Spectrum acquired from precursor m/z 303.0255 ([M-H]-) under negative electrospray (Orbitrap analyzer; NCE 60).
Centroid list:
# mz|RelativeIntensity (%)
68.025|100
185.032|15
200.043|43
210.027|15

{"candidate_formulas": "C9H12F4N2OS2 (+0.2 ppm), C15H13O3PS (+1.6 ppm), C11H8ClF3N4O (-3.6 ppm); 36 CHNOPSFCl formulas within 5 ppm", "formula": "C11H8ClF3N4O", "fragments": "210.027 C9H3F3N3-; 68.025 C2H2N3-", "smiles": "c1(-n2cncn2)ccc(C(F)(F)F)cc1NC(=O)CCl", "name": "2-chloro-N-[2-(1H-1,2,4-triazol-1-yl)-5-(trifluoromethyl)phenyl]acetamide"}
